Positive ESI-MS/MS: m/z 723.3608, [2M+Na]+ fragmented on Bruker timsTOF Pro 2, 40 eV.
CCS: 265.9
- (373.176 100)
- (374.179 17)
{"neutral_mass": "350.1855", "formula": "C19H22N6O"}
